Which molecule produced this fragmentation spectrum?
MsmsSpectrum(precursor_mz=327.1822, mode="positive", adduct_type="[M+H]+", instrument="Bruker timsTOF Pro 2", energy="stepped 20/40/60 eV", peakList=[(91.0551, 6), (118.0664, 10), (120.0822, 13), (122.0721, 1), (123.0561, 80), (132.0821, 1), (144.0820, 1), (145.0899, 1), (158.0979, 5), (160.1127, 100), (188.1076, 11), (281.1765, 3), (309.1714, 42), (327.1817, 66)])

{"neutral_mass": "326.1743", "fragments": "309.1714 C18H21N4O+; 188.1076 C12H14NO+; 160.1127 C11H14N+; 123.0561 C6H7N2O+; 120.0822 C8H10N+", "formula": "C18H22N4O2", "rdbe": "10", "name": "1,5-dimethyl-N-[1-(4-methylphenyl)-2-oxopiperidin-3-yl]-1H-pyrazole-3-carboxamide", "smiles": "Cc1ccc(N2CCCC(NC(=O)c3cc(C)n(C)n3)C2=O)cc1"}
